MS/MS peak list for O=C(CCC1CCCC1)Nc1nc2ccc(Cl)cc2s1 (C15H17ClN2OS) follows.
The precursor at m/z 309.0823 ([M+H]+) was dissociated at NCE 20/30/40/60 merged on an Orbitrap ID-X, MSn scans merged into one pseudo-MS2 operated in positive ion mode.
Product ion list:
strong (>30%): 150.0245 184.9934
medium (5-30%): 79.0540 96.0027 108.0028 123.0136 309.0827
weak (<5%): 55.0540 69.9871 98.9996 107.0854 114.0104 122.0058 142.9716 157.9824
